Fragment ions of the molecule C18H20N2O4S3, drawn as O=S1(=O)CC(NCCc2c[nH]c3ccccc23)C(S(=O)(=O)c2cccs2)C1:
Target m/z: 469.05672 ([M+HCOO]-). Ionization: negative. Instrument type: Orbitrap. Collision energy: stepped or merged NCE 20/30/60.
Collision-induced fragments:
strong (>30%): 185.10731 146.95680 82.99535
